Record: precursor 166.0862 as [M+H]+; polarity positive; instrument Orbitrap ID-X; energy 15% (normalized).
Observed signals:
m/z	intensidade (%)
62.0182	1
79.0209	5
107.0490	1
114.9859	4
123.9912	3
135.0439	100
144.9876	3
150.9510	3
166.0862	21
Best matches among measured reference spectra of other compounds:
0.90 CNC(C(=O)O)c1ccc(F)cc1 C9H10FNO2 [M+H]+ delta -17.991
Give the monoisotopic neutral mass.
165.0790
Formula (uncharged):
C9H11NO2
Which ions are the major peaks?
135.0439 C8H7O2+
Which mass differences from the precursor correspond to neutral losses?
CH5N (methylamine) to 135.0439
Enter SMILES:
CNCc1ccc(C(=O)O)cc1
